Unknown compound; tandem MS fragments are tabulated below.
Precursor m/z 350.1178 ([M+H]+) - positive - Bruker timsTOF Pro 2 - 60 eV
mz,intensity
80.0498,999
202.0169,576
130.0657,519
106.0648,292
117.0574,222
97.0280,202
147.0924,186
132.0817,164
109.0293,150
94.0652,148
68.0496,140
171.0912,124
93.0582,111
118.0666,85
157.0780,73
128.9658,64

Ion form [M+H]+; neutral M computed as 350.1178 - 1.0073 = 349.1105.
Accurate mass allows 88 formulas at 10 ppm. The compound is C16H19N3O4S (+2.6 ppm, 9 rings plus double bonds).
Given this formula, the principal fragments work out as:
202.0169 C7H8NO4S+, loss of C9H12N2
147.0924 C9H11N2+, loss of C7H9NO4S
132.0817 C9H10N+, loss of C7H10N2O4S
130.0657 C9H8N+, loss of C7H12N2O4S
117.0574 C8H7N+, loss of C8H13N2O4S
109.0293 C6H5O2+, loss of C10H15N3O2S
106.0648 C7H8N+, loss of C9H12N2O4S
94.0652 C6H8N+, loss of C10H12N2O4S
80.0498 C5H6N+, loss of C11H14N2O4S
The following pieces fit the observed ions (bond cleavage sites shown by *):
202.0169 *C(=O)c1cc(S(=O)(=O)NC)oc1C
147.0924 *N1CCCC1c1ccncc1
132.0817 *CCCC(*)c1ccncc1
130.0657 *CCCC(*)c1ccncc1
With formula C16H19N3O4S, the structure that explains the spectrum is CNS(=O)(=O)c1cc(C(=O)N2CCCC2c2ccncc2)c(C)o1.
No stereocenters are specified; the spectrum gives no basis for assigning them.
